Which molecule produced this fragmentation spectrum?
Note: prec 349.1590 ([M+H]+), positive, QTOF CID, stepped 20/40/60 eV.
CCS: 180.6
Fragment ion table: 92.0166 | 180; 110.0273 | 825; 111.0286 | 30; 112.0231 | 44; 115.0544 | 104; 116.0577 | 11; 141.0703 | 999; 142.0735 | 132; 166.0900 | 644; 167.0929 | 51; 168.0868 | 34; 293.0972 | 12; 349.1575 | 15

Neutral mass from [M+H]+: 349.1590 - 1.0073 = 348.1517 Da.
Q: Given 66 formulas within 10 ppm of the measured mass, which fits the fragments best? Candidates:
C16H18F2N6O +2.0 ppm, 86%
C9H26FN6O3PS +2.4 ppm, 93%
C18H24N2O3S +2.8 ppm, 94%
Result: C18H24N2O3S explains the most MS/MS signal at +2.8 ppm, RDBE 8.
How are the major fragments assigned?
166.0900 C6H16NO2S+, loss of C12H9NO
141.0703 C11H9+, loss of C7H16N2O3S
110.0273 C2H8NO2S+, loss of C16H17NO
92.0166 C2H6NOS+, loss of C16H19NO2
Structural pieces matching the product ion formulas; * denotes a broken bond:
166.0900 *NCCS(=O)(=O)C(C)(C)C
141.0703 *Cc1ccc2ccccc2c1
110.0273 *NCCS(*)(=O)=O
The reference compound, C(C)(C)(C)S(=O)(=O)CCNC(=O)NCc1ccc2ccccc2c1, has the formula C18H24N2O3S.
